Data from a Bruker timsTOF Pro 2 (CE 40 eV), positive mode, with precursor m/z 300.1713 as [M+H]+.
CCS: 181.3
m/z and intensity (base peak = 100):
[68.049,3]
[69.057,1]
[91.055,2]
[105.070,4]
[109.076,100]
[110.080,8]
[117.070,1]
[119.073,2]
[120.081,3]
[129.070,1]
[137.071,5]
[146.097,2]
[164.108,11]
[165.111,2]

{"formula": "C17H21N3O2", "smiles": "Cc1n[nH]c(C)c1CC(=O)N1CCOC(c2ccccc2)C1"}
